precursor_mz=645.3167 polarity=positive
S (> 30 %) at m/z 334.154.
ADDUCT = [2M+Na]+
FORMULA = C18H21N3O2
INSTRUMENT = Bruker timsTOF Pro 2
COLLISION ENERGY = stepped 20/40/60 eV
CCS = 262.8
